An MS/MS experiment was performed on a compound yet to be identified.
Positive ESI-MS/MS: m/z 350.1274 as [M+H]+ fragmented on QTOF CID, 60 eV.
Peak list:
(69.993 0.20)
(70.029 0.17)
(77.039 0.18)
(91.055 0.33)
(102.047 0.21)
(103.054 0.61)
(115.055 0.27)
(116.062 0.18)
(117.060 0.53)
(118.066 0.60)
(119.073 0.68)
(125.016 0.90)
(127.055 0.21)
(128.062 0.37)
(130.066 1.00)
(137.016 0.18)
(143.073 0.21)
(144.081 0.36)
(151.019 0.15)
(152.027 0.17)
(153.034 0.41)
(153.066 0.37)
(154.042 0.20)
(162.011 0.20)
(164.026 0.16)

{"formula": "C17H20ClN3O3", "name": "2-(3-chlorophenyl)-N-[5-(propan-2-yl)-1,2-oxazol-3-yl]morpholine-4-carboxamide", "smiles": "CC(C)c1cc(NC(=O)N2CCOC(c3cccc(Cl)c3)C2)no1"}
